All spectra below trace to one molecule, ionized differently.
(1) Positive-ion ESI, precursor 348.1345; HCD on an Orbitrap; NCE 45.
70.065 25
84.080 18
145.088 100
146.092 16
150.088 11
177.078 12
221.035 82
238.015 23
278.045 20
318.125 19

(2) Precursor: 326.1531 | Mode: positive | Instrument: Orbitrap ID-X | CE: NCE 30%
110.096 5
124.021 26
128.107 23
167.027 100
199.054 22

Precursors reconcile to 325.1453 from 348.1345 as [M+Na]+, 325.1458 from 326.1531 as [M+H]+.
Question: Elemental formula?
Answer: C15H23N3O3S
Question: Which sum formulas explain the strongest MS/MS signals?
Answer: from the [M+H]+ precursor, 199.054 C8H11N2O2S+, 167.027 C7H7N2OS+, 128.107 C7H14NO+, 124.021 C6H6NS+, 110.096 C7H12N+
Question: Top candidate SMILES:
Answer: COC(C)c1nc(CNC(=O)N2CCC3(CCO3)CC2)cs1
